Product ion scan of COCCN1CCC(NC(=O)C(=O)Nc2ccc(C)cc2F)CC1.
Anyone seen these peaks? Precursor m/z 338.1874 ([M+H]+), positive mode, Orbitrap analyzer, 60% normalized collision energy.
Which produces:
55.054 ... 28%; 56.049 ... 28%; 58.065 ... 30%; 59.049 ... 37%; 84.081 ... 33%; 110.096 ... 31%; 130.065 ... 30%; 153.102 ... 100%
